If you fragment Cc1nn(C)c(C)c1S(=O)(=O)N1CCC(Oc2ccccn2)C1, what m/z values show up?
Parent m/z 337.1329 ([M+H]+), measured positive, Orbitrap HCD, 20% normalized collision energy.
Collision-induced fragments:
m/z | I | label
68.049 | 8 | C4H6N+
96.044 | 13 | C5H6NO+
111.092 | 2 | C6H11N2+
136.076 | 11 | C8H10NO+
148.075 | 5 | C9H10NO+
173.038 | 78 | C6H9N2O2S+
227.048 | 3 | C9H11N2O3S+
242.096 | 41 | C10H16N3O2S+
337.132 | 100 | C15H21N4O3S+
